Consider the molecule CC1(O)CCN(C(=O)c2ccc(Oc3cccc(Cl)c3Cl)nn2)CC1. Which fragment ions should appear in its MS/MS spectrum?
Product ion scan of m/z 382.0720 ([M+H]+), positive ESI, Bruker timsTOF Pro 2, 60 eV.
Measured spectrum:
ABUNDANT [30-100%]	132.961, 182.977, 160.956
LESS ABUNDANT [5-30%]	148.008, 144.961, 176.003, 238.974, 170.964, 266.973, 81.070, 79.054
LOW ABUNDANCE [0-5%]	172.967
CCS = 187.4
